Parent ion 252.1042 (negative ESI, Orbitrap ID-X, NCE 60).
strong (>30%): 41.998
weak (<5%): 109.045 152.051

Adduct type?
[M-H]-
How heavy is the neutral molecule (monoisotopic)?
253.1114
Which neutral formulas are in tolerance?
C13H16FNO3 (+0.2 ppm), C11H18F3NS (+1.1 ppm), C7H17FN5O2P (+4.3 ppm), C16H15NO2 (+4.7 ppm); 9 CHNOPSFCl formulas within 5 ppm
Give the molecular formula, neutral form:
C13H16FNO3
Which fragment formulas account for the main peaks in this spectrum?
41.998 CNO-
Structure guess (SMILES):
Cc1cc(F)ccc1C(=O)NCC(C)(C)C(=O)O
